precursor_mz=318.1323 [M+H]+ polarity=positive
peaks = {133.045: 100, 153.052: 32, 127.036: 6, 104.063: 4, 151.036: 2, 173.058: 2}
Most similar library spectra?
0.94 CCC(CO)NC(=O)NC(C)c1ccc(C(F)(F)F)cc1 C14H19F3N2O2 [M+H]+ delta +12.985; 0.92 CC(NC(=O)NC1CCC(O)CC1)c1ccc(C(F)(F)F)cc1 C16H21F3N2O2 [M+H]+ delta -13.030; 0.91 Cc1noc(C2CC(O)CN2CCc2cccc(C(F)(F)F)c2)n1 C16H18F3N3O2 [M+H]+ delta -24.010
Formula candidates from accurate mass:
C10H24FN3O3S2 (+2.2 ppm), C15H18F3NO3 (+3.6 ppm), C10H16F5N5O (-7.8 ppm), C10H21F2N3O4S (+9.3 ppm); 46 CHNOPSFCl formulas within 10 ppm
Best-fit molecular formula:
C15H18F3NO3
Precursor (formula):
C15H19F3NO3+
Give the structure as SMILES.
CCN(C(=O)C(C)C(=O)O)C(C)c1cccc(C(F)(F)F)c1
Instrument:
Bruker timsTOF Pro 2
Which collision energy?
60 eV
